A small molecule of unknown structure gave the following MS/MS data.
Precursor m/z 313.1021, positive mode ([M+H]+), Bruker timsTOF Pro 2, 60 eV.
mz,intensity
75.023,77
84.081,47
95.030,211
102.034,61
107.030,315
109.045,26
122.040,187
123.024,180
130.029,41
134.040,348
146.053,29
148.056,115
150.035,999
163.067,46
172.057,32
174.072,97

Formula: C14H17FN2O3S
Rdbe: 7
Smiles: C=CCN(CCOC)S(=O)(=O)c1c[nH]c2cccc(F)c12
